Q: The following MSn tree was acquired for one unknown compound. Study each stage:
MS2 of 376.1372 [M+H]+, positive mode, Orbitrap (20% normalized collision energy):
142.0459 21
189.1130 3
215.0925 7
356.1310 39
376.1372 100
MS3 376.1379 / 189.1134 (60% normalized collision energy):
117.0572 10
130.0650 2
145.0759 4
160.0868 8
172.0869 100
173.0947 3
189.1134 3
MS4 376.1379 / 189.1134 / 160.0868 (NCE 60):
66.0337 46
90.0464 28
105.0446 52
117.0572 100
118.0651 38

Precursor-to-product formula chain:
C18H17F3N5O+, minus C8H4F3NO gives C10H13N4+, minus CH3N gives C9H10N3+
formula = C18H16F3N5O
smiles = C(F)(F)(F)c1ccc(NC(=O)NCc2cc(-c3cccnc3)nn2C)cc1
